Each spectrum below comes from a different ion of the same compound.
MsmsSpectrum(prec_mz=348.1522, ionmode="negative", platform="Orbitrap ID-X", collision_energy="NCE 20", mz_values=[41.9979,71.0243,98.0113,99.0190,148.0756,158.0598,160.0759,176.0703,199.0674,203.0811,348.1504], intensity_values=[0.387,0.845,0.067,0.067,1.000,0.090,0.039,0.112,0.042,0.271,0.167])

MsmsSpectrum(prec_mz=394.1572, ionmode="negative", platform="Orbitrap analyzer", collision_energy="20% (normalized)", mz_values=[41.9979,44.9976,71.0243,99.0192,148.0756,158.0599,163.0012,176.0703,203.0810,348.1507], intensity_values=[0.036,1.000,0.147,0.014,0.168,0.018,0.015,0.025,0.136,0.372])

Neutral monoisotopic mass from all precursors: 349.1595 from 348.1522 as [M-H]-; 349.1590 from 394.1572 as [M+HCOO]-.
1. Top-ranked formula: C18H21F2N3O2
2. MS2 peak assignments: from the [M+HCOO]- precursor, 348.1507 C18H20F2N3O2-; 203.0810 C11H11N2O2-; 148.0756 C9H10NO-; 71.0243 C2H3N2O-; 41.9979 CNO-
3. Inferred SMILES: O=C(CCc1ccccc1)NCc1nc(C2CCC(F)(F)CC2)no1
